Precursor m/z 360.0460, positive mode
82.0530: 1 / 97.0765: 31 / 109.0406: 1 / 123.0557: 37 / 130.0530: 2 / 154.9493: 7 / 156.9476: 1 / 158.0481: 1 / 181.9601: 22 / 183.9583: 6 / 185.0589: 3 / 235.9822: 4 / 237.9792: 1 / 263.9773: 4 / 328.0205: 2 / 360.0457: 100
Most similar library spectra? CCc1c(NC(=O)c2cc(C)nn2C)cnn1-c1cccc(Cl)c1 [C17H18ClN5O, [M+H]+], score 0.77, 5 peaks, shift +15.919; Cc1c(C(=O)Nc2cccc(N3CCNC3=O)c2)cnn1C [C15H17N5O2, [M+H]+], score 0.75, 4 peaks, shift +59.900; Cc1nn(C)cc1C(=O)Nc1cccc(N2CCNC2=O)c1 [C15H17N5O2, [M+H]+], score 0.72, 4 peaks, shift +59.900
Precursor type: [M+H]+
Give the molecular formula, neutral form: C15H14BrN5O
What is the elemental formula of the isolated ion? C15H15BrN5O+
Compound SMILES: Cc1cc(C(=O)Nc2cnn(-c3ccccc3Br)c2)n(C)n1
Compound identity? N-[1-(2-bromophenyl)-1H-pyrazol-4-yl]-1,3-dimethyl-1H-pyrazole-5-carboxamide
MS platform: Bruker timsTOF Pro 2
Which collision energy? stepped 20/40/60 eV
Collision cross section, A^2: 173.4
